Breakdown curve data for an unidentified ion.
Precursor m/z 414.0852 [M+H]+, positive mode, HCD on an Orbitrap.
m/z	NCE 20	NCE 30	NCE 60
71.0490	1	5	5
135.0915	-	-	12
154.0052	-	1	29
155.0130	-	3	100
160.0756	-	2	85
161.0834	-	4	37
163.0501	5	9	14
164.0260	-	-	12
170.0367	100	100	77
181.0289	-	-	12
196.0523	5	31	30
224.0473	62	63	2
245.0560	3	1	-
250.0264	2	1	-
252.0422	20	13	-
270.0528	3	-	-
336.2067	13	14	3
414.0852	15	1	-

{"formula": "C20H16ClN3O5", "smiles": "COc1ccc(Cl)cc1N1CC(c2nc(-c3ccc4c(c3)OCO4)no2)CC1=O"}
